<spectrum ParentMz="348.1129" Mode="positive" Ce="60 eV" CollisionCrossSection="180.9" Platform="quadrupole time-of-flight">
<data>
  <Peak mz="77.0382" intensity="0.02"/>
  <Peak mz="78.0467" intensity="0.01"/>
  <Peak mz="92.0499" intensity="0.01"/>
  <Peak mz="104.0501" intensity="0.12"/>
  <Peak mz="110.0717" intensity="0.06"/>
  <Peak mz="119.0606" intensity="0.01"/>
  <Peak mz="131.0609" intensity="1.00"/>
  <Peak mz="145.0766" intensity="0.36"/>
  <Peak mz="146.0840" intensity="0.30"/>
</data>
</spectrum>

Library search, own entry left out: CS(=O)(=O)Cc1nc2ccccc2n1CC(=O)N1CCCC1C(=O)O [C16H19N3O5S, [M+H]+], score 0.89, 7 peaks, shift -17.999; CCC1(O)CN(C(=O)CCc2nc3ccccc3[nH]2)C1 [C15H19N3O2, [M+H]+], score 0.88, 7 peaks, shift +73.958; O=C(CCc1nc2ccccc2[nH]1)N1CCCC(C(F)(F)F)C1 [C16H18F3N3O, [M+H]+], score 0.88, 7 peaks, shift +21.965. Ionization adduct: [M+H]+. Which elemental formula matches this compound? C15H17N5O3S. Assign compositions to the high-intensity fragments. 146.0840 C9H10N2+; 145.0766 C9H9N2+; 131.0609 C8H7N2+. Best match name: 2-[2-(methanesulfonylmethyl)-1H-1,3-benzodiazol-1-yl]-N-(1-methyl-1H-pyrazol-4-yl)acetamide. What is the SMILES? Cn1cc(NC(=O)Cn2c(CS(C)(=O)=O)nc3ccccc32)cn1.
